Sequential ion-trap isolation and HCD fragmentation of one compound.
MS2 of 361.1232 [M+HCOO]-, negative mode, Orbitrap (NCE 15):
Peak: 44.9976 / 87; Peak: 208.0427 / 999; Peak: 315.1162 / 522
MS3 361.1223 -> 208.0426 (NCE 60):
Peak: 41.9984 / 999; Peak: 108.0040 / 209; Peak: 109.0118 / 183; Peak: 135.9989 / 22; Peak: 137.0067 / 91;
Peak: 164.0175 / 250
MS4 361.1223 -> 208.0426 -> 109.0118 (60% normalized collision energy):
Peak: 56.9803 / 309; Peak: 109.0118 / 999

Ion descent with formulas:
C18H21N2O4S- -(C8H11NO2)-> C10H10NO2S- -(C4H5NO2)-> C6H5S-
{"formula": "C17H20N2O2S", "smiles": "CSc1ccc(C(O)CNC(=O)Nc2ccccc2C)cc1"}
